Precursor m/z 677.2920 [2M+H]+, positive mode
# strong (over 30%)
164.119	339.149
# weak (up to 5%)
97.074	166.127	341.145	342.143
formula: C15H22N4O3S
smiles: C1CCC(NS(=O)(=O)c2cc(C)oc2C)c2nc(C(C)C)nn21
name: 2,5-dimethyl-N-[2-(propan-2-yl)-5H,6H,7H,8H-[1,2,4]triazolo[1,5-a]pyridin-8-yl]furan-3-sulfonamide
instrument: Bruker timsTOF Pro 2
collision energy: stepped 20/40/60 eV
ccs: 252.3
